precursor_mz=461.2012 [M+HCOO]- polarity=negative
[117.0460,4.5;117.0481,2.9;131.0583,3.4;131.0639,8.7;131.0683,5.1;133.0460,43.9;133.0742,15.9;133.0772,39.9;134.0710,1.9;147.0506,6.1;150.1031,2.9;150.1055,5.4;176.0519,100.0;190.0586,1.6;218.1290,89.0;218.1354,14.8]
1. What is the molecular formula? C22H26F2N4O2
2. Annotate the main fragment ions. 218.1354 C14H17FN-, 218.1290 C12H16N3O-, 176.0519 C10H7FNO-, 133.0772 C8H9N2-, 133.0460 C9H6F-
3. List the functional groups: amide, benzene ring, pyrazole, aryl fluoride
4. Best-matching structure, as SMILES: CC(C)NC(=O)c1cnn2c1CC(CNC(=O)C1CC1c1c(F)cccc1F)CC2
5. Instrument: Bruker timsTOF Pro 2
6. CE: 60 eV
7. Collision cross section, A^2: 210.4
